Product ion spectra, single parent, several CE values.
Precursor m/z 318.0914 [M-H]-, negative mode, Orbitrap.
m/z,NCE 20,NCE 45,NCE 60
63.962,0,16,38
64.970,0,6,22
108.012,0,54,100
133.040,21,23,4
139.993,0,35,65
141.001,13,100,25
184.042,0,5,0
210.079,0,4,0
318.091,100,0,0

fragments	141.001 C6H5O2S-, 133.040 C7H5N2O-, 64.970 HO2S-, 63.962 O2S-
formula	C15H17N3O3S
smiles	CN(C)S(=O)(=O)c1ccc(C(=O)NCc2ccccn2)cc1
